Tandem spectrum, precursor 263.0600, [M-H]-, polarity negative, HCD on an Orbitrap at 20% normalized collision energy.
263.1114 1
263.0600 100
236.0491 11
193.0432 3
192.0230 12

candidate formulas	C8H16ClF3N2S (-0.8 ppm), C10H14ClFN2O3 (-1.6 ppm), C13H13ClN2O2 (+2.7 ppm), C11H12N4O2S (-3.1 ppm), C9H6F2N8 (-4.1 ppm); 15 CHNOPSFCl formulas within 5 ppm
formula	C11H12N4O2S
fragments	193.0432 C9H9N2OS-, 192.0230 C8H6N3OS-
smiles	NC(=O)CCNC(=O)c1ccc2nc(N)sc2c1
